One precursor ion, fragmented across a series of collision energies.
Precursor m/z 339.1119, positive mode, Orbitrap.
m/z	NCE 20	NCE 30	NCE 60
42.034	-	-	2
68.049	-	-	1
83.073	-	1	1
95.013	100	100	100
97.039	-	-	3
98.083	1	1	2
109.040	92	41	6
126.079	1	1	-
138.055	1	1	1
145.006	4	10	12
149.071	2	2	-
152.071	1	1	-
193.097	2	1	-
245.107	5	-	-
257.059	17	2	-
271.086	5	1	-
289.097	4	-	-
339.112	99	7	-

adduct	[M+H]+
fragments	257.059 C10H13N2O4S+, 145.006 C4H5N2O2S+, 95.013 C5H3O2+
formula	C14H18N4O4S
smiles	Cn1cc(S(=O)(=O)N2CCCN(C(=O)c3ccco3)CC2)cn1
